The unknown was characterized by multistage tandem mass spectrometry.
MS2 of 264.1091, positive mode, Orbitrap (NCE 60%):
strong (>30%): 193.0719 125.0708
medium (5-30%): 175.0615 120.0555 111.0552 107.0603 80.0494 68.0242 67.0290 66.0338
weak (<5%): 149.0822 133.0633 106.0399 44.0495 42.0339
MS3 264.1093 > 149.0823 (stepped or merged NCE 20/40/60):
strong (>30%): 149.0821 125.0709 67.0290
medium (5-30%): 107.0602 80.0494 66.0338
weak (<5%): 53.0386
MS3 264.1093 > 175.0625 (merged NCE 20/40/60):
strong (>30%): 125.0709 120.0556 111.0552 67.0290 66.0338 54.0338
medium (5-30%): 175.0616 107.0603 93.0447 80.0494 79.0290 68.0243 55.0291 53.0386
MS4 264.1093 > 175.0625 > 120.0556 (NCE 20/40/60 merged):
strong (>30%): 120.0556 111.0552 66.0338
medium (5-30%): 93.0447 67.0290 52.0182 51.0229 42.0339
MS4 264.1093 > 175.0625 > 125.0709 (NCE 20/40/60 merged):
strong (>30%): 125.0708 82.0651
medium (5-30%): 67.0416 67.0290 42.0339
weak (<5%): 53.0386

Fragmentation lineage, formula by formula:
C11H14N5O3+ -(C4H5NO3)-> C7H9N4+
C11H14N5O3+ -(C3H7NO2)-> C8H7N4O+ -(C2HNO)-> C6H6N3+
Question: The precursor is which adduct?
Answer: [M+H]+
Question: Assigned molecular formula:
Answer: C11H13N5O3
Question: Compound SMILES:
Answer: C(C(=O)O)N(C)C(=O)c1nc2nc(C)cc(C)n2n1
